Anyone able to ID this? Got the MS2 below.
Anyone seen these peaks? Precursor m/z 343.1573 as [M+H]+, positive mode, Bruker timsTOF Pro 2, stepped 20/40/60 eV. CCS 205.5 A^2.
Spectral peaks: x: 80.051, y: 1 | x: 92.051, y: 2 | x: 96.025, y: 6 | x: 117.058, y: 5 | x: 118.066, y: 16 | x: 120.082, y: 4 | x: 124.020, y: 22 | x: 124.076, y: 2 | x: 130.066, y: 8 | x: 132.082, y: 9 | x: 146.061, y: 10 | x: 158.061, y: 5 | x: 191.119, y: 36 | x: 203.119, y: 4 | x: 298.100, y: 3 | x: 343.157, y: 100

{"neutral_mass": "342.1492", "precursor_ion": "C18H20FN4O2+", "formula": "C18H19FN4O2", "groups": "amide, lactam, pyridine, aryl fluoride", "smiles": "CCN1C(=O)CC(CNC(=O)c2ccncc2F)C1c1cccnc1"}
